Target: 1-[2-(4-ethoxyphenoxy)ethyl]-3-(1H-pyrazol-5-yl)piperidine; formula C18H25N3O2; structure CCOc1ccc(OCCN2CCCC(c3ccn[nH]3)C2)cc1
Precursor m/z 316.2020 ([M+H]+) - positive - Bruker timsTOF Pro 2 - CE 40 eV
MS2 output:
81.045 [15] "C4H5N2+"; 96.081 [19] "C6H10N+"; 108.068 [20] "C6H8N2+"; 109.029 [13] "C6H5O2+"; 119.061 [28] "C7H7N2+"; 120.069 [100] "C7H8N2+"; 134.084 [27] "C8H10N2+"; 135.092 [35] "C8H11N2+"; 137.060 [10] "C8H9O2+"; 150.103 [12] "C8H12N3+"; 164.119 [23] "C9H14N3+"; 178.135 [34] "C10H16N3+"
Ion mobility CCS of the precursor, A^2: 183.0
